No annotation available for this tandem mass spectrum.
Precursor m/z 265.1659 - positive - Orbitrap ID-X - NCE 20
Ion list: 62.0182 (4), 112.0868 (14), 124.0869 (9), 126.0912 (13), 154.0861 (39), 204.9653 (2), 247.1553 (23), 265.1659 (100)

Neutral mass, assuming [M+H]+: 265.1659 - 1.0073 = 264.1586 Da.
With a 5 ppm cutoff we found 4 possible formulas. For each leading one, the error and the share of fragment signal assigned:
C13H20N4O2 0.0 ppm, 94%
C8H21ClN8 +3.2 ppm, 51%
C10H21FN4O3 -4.3 ppm, 48%
m/z 247.1553: C13H19N4O+ (C13H20N4O2); unassigned (C8H21ClN8).
Top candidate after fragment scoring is C13H20N4O2 at 0.0 ppm with RDBE 6.
Formulas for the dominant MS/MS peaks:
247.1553 C13H19N4O+, loss of water (H2O)
154.0861 C8H12NO2+, loss of C5H9N3
126.0912 C7H12NO+, loss of C6H9N3O
124.0869 C6H10N3+, loss of C7H11NO2
112.0868 C5H10N3+, loss of C8H11NO2
Result: rac-(3aR,7aR)-N-(1,5-dimethyl-1H-pyrazol-4-yl)-octahydropyrano[3,4-c]pyrrole-3a-carboxamide | C13H20N4O2 | Cc1c(NC(=O)C23CNCC2CCOC3)cnn1C
Isomers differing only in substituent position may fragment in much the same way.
